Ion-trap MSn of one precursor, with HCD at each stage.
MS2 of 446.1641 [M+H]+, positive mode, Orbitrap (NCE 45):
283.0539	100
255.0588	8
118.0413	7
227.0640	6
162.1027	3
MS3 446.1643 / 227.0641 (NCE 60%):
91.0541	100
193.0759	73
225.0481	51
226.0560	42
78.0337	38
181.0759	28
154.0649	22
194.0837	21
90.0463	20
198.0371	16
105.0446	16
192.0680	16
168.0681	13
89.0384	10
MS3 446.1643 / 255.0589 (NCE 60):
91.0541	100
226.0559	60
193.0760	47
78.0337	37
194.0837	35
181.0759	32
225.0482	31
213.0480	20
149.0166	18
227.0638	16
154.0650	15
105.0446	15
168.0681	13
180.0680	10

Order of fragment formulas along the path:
C24H24N5O2S+, minus C11H13N3O2 gives C13H11N2S+
C24H24N5O2S+, minus C10H13N3O gives C14H11N2OS+
formula: C24H23N5O2S
smiles: O=C(c1ccc(CN2C(=O)CSc3ncccc32)cc1)N1CCN(c2ccccn2)CC1
name: 1-({4-[4-(PYRIDIN-2-YL)PIPERAZINE-1-CARBONYL]PHENYL}METHYL)-1H,2H,3H-PYRIDO[2,3-B][1,4]THIAZIN-2-ONE
